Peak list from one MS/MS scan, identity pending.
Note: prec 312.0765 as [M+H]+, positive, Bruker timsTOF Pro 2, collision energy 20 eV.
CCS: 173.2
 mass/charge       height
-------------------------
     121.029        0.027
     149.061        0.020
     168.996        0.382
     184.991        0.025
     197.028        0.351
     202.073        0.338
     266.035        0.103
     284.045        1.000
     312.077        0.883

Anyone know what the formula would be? C11H13N5O4S. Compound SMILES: CCOC(=O)c1ccc(S(=O)(=O)Nc2nnn(C)n2)cc1.
